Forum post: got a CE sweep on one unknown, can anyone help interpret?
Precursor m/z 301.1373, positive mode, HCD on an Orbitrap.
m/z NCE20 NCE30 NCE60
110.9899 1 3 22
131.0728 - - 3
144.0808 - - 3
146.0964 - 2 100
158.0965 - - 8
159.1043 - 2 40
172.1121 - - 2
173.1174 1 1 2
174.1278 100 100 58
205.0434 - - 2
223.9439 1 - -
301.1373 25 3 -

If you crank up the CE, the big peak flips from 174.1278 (C12H16N+) to 146.0964 (C10H12N+).
Precursor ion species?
[M+H]+
Assigned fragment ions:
174.1278 C12H16N+; 159.1043 C11H13N+; 146.0964 C10H12N+; 110.9899 C5H3OS+
Which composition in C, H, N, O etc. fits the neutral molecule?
C17H20N2OS
Predicted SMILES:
CN1CCCc2cc(CCNC(=O)c3cccs3)ccc21
